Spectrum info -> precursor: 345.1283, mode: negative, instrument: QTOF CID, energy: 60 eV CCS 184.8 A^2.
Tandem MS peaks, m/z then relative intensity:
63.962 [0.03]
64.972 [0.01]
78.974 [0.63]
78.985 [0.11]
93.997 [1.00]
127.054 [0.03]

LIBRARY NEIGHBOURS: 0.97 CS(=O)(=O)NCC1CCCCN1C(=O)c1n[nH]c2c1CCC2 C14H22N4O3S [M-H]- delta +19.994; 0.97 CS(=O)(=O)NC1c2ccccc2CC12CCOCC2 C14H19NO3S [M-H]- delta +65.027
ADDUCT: [M-H]-
FORMULA: C18H22N2O3S
PRECURSOR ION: C18H21N2O3S-
GROUPS: amide, sulfonamide, benzene ring, piperidine
SMILES: CS(=O)(=O)NCC1CCCCN1C(=O)c1ccc2ccccc2c1
